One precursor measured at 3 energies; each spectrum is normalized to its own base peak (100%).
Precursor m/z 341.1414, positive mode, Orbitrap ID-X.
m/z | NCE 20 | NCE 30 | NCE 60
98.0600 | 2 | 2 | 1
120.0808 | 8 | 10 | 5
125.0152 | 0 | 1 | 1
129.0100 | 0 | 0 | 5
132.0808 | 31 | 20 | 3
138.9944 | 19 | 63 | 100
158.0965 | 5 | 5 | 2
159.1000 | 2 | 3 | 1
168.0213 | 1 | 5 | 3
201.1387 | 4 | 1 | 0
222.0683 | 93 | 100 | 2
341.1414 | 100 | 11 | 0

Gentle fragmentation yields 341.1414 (C20H22ClN2O+) as the main ion, while stronger fragmentation makes 138.9944 (C7H4ClO+) the main ion.
ADDUCT: [M+H]+
FRAGMENTS: 222.0683 C12H13ClNO+; 138.9944 C7H4ClO+; 132.0808 C9H10N+
FORMULA: C20H21ClN2O
NAME: 1-[1-(3-CHLOROBENZOYL)PIPERIDIN-4-YL]-2,3-DIHYDRO-1H-INDOLE
SMILES: C1Cc2ccccc2N1C1CCN(C(=O)c2cccc(Cl)c2)CC1
